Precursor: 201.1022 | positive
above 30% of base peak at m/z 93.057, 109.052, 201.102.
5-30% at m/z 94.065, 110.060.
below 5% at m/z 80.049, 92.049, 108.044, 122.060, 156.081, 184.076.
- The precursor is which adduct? [M+H]+
- Composition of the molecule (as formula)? C12H12N2O
- Formula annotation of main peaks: 184.076 C12H10NO+; 110.060 C6H8NO+; 109.052 C6H7NO+; 94.065 C6H8N+; 93.057 C6H7N+
- What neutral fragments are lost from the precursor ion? H3N (ammonia) to 184.076
- Can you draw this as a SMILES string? c1ccnc(CNc2ccccc2O)c1
- Instrument: Orbitrap ID-X
- Which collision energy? NCE 30%
